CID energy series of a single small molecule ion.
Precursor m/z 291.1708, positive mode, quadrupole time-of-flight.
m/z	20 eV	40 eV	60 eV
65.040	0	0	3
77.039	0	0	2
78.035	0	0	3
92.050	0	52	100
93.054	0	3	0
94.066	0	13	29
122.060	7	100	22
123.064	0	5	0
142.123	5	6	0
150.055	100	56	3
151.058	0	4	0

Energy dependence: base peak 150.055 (C8H8NO2+) at low CE -> 92.050 (C6H6N+) at high CE.
Selected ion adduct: [M+H]+. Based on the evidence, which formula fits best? C16H22N2O3. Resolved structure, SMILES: Cc1cccn(CC(=O)N2CCC3(CCCOC3)C2)c1=O.
